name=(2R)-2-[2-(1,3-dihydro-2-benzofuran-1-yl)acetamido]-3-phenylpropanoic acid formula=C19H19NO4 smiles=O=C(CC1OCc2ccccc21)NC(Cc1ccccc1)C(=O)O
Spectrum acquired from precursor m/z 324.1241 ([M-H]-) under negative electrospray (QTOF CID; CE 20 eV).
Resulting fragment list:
<masses>118.0658 133.0656 147.0445 148.0766 164.0719 176.0719 237.1285 252.1397 280.1348 324.1245</masses>
<heights>7 6 6 4 62 4 3 8 15 100</heights>
<annotation>"C8H8N-" "C9H9O-" "C9H7O2-" "C9H10NO-" "C9H10NO2-" "C10H10NO2-" "" "C17H18NO-" "C18H18NO2-" "C19H18NO4-"</annotation>
Collision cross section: 180.2
